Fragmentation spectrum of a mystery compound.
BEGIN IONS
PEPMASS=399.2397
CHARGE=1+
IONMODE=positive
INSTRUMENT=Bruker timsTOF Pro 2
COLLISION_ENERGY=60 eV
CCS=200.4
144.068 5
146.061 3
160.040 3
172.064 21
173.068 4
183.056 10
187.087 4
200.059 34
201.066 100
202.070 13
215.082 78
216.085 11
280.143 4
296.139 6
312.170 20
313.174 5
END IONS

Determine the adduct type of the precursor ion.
[M+H]+
Monoisotopic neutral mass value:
398.2318
Which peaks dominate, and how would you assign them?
312.170 C18H22N3O2+; 296.139 C17H18N3O2+; 215.082 C12H11N2O2+; 201.066 C11H9N2O2+; 200.059 C11H8N2O2+; 183.056 C11H7N2O+; 172.064 C10H8N2O+; 144.068 C9H8N2+
Molecular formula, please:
C22H30N4O3
Which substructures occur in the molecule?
amide; methoxy; tertiary amine; benzene ring; piperidine; morpholine; pyrazole
Identified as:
4-({1-[1-(2-methoxyphenyl)-5-methyl-1H-pyrazole-4-carbonyl]piperidin-2-yl}methyl)morpholine
Can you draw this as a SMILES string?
COc1ccccc1-n1ncc(C(=O)N2CCCCC2CN2CCOCC2)c1C
